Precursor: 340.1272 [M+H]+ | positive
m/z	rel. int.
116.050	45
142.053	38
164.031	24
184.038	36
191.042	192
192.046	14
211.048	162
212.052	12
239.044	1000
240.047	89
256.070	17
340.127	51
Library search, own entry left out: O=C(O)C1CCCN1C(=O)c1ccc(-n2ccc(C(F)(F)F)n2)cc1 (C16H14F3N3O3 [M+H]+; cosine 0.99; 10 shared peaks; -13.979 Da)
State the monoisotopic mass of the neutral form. 339.1195
Top-ranked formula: C16H16F3N3O2
Please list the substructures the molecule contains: amide; benzene ring; pyrazole; trifluoromethyl
Propose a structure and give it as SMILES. O=C(NC1CCOCC1)c1ccc(-n2ccc(C(F)(F)F)n2)cc1
Instrument: Bruker timsTOF Pro 2
Collision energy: stepped 20/40/60 eV
Collision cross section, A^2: 258.8
